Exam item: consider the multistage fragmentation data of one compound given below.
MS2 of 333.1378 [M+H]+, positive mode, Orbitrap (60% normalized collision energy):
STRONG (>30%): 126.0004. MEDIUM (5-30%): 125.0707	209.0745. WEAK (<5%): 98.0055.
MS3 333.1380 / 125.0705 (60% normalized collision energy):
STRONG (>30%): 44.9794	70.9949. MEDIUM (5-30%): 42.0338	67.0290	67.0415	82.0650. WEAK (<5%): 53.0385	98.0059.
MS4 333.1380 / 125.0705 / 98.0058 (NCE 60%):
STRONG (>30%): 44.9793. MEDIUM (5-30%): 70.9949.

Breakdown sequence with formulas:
C16H21N4O2S+, minus C10H12N2OS gives C6H9N2O+
{"formula": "C16H20N4O2S", "smiles": "Cc1cc(C)nc(OC2CCCN(C(=O)c3scnc3C)C2)n1"}
